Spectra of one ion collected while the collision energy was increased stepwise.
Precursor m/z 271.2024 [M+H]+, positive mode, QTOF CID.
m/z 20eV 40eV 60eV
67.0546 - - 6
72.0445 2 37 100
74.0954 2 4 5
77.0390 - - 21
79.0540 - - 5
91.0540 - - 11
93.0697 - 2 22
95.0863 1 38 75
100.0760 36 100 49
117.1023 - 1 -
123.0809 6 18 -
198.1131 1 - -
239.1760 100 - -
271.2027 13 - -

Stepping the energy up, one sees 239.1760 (C13H23N2O2+) lose its lead to 72.0445 (C3H6NO+).
Fragments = 239.1760 C13H23N2O2+, 123.0809 C8H11O+, 100.0760 C5H10NO+, 95.0863 C7H11+, 93.0697 C7H9+, 91.0540 C7H7+, 77.0390 C6H5+, 72.0445 C3H6NO+
Formula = C14H26N2O3
Smiles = CCN(CC)C(=O)NC1CCCCCC1C(=O)OC
